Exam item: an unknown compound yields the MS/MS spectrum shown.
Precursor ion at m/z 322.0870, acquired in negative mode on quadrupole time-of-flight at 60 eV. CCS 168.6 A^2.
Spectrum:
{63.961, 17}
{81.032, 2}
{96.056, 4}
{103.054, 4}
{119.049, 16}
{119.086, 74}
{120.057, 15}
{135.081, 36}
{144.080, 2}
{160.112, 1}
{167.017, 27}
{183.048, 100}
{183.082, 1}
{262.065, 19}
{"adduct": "[M-H]-", "formula": "C14H17N3O4S", "groups": "carboxylic acid, aniline nitrogen, sulfonamide, benzene ring, pyrazole", "smiles": "CC(C)c1cccc(S(=O)(=O)Nc2cnn(C)c2C(=O)O)c1"}
